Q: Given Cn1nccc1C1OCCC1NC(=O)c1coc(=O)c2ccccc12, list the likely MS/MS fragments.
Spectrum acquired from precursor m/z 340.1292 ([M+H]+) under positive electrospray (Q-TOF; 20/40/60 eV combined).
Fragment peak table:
95.0613  41 | 123.0561  20 | 133.0766  35 | 151.0875  64 | 304.1092  29 | 322.1190  100 | 340.1297  84
CCS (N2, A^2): 183.0
